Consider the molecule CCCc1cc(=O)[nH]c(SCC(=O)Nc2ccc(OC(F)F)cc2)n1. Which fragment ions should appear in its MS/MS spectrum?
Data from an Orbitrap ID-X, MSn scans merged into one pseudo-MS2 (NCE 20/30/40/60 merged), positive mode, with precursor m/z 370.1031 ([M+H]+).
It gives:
strong (>30%): 82.0286 124.0756 [C7H10NO+] 183.0587 [C8H11N2OS+] 211.0536 [C9H11N2O2S+]
medium (5-30%): 55.0178
weak (<5%): 54.0338 67.0542 [C5H7+] 71.9902 [C2H2NS+] 154.0321 [C7H8NOS+] 370.1027 [C16H18F2N3O3S+]
